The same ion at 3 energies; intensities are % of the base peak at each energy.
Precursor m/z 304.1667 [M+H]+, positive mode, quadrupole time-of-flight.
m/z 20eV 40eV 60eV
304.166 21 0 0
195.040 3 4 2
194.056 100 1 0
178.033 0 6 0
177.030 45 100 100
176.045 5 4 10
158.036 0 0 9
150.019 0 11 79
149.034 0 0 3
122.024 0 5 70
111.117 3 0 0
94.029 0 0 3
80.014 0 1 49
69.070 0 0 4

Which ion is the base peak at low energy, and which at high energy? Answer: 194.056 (C8H8N3O3+) and 177.030 (C8H5N2O3+), respectively.
Product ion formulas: 194.056 C8H8N3O3+; 177.030 C8H5N2O3+. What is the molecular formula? C16H21N3O3. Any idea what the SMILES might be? Cc1oc2nc[nH]c(=O)c2c1C(=O)NC1CCCCCCC1. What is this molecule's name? N-cyclooctyl-6-methyl-4-oxo-3H,4H-furo[2,3-d]pyrimidine-5-carboxamide.
